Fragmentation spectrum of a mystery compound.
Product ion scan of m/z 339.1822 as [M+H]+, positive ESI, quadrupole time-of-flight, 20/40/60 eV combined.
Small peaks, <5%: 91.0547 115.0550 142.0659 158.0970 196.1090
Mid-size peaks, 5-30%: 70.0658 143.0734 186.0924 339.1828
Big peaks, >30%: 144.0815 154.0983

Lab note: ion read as [M+H]+, so M = 339.1822 - 1.0073 = 338.1749 Da.
How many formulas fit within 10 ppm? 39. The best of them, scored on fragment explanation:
C16H23FN4O3 -1.5 ppm, 100%
C19H22N4O2 +1.9 ppm, 100%
C9H20F2N10O2 +3.1 ppm, 98%
C12H19FN10O +6.5 ppm, 99%
C16H26N4O2S -8.1 ppm, 100%
Rather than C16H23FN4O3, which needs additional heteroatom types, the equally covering C19H22N4O2 is selected (+1.9 ppm, RDBE 11).
Can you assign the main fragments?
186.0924 C12H12NO+, loss of C7H11N3O
154.0983 C7H12N3O+, loss of C12H11NO
144.0815 C10H10N+, loss of C9H13N3O2
143.0734 C10H9N+, loss of C9H14N3O2
70.0658 C4H8N+, loss of C15H15N3O2; pyrrolinium (proline/pyrrolidine immonium)
Fragment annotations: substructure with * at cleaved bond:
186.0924 *C(=O)CCc1c[nH]c2c(C)cccc12
154.0983 *N1CCCC1c1noc(C)n1
144.0815 *Cc1c[nH]c2c(C)cccc12
143.0734 *Cc1c[nH]c2c(C)cccc12
Identified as 1-[2-(5-methyl-1,2,4-oxadiazol-3-yl)pyrrolidin-1-yl]-3-(7-methyl-1H-indol-3-yl)propan-1-one (C19H22N4O2); SMILES: Cc1nc(C2CCCN2C(=O)CCc2c[nH]c3c(C)cccc23)no1
